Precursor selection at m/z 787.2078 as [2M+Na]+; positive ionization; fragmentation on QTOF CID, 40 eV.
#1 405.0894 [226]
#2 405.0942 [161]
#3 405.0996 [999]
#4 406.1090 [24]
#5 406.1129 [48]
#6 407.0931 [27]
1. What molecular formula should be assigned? C19H18N4O3S
